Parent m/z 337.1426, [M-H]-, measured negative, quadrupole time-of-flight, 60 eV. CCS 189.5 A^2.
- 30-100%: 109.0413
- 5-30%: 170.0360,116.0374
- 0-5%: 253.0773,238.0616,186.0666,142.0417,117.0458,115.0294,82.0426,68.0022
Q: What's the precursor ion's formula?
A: C17H17N6O2-
Q: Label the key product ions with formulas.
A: 170.0360 C9H4N3O-; 116.0374 C7H4N2-; 109.0413 C5H5N2O-
Q: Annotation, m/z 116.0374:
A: C7H4N2-
Q: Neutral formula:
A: C17H18N6O2
Q: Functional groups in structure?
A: amide, benzene ring
Q: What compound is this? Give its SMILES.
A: CC(NC(=O)c1cccc(-c2noc(C3CC3)n2)c1)c1ncnn1C
